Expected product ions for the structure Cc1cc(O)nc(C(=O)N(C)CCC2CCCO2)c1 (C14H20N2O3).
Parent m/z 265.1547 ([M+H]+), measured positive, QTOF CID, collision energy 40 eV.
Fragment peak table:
major	108.0450
moderate	79.0543,80.0496,81.0698,136.0401,149.0714
